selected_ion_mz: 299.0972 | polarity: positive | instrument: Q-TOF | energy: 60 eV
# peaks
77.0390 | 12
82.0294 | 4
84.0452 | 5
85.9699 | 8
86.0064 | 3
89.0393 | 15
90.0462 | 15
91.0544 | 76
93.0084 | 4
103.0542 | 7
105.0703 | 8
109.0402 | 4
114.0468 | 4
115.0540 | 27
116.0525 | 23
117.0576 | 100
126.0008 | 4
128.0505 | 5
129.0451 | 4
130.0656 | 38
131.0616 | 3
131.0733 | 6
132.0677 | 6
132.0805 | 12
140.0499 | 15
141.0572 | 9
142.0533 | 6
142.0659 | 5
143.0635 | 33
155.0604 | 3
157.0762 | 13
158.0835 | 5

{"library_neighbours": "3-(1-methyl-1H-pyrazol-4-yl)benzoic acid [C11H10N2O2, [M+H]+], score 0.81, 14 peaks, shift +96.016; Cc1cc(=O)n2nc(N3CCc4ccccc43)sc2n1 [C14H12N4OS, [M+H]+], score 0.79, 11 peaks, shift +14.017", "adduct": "[M+H]+", "formula": "C15H14N4OS", "fragments": "130.0656 C9H8N+; 117.0576 C8H7N+; 91.0544 C7H7+", "diagnostic_ions": "91.0544 = benzyl/tropylium; 77.0390 = phenyl", "smiles": "Cc1cc(=O)n2nc(N3c4ccccc4CC3C)sc2n1"}
